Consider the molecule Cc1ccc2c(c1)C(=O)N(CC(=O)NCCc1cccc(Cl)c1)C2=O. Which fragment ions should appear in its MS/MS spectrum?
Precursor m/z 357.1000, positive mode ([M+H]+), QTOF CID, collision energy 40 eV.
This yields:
103.055: 3%, 139.031: 10%, 147.045: 5%, 174.055: 100%
